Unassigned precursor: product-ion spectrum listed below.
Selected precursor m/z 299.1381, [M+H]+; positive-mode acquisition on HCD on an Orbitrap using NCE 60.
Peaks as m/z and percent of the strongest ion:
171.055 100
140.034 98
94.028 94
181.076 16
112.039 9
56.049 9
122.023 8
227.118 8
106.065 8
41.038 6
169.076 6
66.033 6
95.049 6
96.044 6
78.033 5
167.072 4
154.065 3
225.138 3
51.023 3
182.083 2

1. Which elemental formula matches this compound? C17H18N2O3
2. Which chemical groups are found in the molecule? carboxylic acid; amide; benzene ring; pyridine
3. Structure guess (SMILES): CCCCN(C(=O)c1cccc(C(=O)O)n1)c1ccccc1
